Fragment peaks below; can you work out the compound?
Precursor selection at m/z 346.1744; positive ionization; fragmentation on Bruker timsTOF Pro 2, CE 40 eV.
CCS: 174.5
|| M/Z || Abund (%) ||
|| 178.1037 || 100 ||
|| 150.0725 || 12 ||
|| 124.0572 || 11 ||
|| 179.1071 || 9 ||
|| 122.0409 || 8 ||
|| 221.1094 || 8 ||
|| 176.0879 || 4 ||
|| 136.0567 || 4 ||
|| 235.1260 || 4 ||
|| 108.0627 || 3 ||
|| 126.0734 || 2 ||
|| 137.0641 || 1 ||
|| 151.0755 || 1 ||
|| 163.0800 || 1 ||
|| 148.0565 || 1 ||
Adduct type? [M+H]+. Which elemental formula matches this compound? C16H22F3N3O2. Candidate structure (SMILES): O=C(NC1CCCN(c2ccccc2F)C1)N(CCO)CC(F)F.
